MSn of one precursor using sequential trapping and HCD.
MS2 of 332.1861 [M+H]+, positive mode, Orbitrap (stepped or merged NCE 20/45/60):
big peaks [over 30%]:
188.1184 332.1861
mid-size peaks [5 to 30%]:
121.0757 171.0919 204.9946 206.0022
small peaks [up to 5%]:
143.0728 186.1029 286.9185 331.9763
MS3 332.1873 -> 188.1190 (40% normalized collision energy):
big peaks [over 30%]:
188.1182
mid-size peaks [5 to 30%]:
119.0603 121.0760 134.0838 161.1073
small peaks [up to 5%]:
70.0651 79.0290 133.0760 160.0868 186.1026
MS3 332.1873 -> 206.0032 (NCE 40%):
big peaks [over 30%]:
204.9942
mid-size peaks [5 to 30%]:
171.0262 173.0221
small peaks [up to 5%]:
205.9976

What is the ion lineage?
C20H22N5+ -(C9H8N2)-> C11H14N3+
Formula	C20H21N5
Smiles	c1ccc2c(N3CCN(c4ccc(C5CC5)nn4)CC3)ccnc2c1
